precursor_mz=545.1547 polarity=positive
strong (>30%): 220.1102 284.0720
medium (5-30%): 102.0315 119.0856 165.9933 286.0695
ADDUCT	[2M+Na]+
NEUTRAL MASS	261.0823
FORMULA	C14H15NO2S
FRAGMENTS	284.0720 C14H15NNaO2S+; 165.9933 C5H5NNaO2S+; 119.0856 C9H11+; 102.0315 C5H5NNa+
SMILES	Cc1ccc(CS(=O)(=O)c2ccccn2)cc1C
INSTRUMENT	Bruker timsTOF Pro 2
COLLISION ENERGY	40 eV
CCS	213.3
